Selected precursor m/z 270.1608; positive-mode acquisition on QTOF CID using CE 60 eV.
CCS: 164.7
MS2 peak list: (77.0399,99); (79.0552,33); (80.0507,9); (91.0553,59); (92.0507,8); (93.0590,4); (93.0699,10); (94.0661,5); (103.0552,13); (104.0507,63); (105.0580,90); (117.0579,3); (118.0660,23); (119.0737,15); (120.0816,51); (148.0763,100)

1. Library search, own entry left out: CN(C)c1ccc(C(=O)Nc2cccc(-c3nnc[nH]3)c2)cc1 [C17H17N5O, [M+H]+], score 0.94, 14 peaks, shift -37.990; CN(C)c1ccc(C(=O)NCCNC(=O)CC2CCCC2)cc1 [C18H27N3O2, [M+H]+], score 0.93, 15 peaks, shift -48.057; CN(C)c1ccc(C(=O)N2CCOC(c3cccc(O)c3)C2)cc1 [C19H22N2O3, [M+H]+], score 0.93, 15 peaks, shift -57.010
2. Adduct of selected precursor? [M+H]+
3. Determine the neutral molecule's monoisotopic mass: 269.1528
4. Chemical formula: C16H19N3O
5. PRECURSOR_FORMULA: C16H20N3O+
6. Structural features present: amide; aniline nitrogen; benzene ring; pyridine
7. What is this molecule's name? 4-(dimethylamino)-N-methyl-N-[(pyridin-2-yl)methyl]benzamide
8. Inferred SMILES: CN(Cc1ccccn1)C(=O)c1ccc(N(C)C)cc1
